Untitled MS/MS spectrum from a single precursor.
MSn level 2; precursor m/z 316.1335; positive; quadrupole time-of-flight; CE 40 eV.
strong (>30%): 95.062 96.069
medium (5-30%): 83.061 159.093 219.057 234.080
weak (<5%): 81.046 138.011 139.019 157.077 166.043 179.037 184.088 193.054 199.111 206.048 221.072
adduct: [M+H]+
formula: C16H18ClN5
smiles: CCc1c(NCc2cncn2C)cnn1-c1ccccc1Cl
